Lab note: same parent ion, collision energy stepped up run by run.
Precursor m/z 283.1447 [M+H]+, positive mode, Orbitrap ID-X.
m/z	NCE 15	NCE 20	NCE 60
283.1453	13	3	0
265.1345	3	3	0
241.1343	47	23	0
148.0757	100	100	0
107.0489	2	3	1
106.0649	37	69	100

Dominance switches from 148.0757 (C9H10NO+) to 106.0649 (C7H8N+) across the collision energy range.
{"fragments": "241.1343 C15H17N2O+; 148.0757 C9H10NO+; 106.0649 C7H8N+", "formula": "C17H18N2O2", "class": "Benzenoids > Benzene and substituted derivatives > Diphenylmethanes", "name": "4',4''-Methylenebis(acetanilide)", "smiles": "N(C(C)=O)c1ccc(Cc2ccc(NC(C)=O)cc2)cc1"}
